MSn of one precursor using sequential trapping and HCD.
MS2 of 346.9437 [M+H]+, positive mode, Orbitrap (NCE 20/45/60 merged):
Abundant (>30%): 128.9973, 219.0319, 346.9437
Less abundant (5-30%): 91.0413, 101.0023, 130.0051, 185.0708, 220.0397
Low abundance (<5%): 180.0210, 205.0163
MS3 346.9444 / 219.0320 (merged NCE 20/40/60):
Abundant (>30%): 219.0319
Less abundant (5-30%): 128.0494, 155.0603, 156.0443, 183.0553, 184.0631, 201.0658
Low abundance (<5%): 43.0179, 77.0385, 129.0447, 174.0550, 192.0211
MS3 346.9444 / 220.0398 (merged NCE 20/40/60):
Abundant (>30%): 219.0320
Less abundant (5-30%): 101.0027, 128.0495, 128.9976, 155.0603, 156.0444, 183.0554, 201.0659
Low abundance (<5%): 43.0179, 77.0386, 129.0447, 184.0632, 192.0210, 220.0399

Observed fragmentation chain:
C11H9ClIN2O+, minus HI gives C11H8ClN2O+
C11H9ClIN2O+, minus I gives C11H9ClN2O+
Question: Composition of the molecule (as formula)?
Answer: C11H8ClIN2O
Question: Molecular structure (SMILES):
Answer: Cc1nc(I)ccc1Oc1ccnc(Cl)c1
